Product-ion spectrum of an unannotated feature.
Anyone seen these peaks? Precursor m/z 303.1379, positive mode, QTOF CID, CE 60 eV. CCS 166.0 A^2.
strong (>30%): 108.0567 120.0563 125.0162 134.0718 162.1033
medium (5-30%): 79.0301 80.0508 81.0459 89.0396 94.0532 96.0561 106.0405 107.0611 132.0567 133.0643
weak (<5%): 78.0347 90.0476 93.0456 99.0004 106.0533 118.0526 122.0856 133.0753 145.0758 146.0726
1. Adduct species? [M+H]+
2. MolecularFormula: C16H19ClN4
3. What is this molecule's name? N-[(2-chlorophenyl)methyl]-1-(pyridazin-3-yl)piperidin-3-amine
4. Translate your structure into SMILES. Clc1ccccc1CNC1CCCN(c2cccnn2)C1
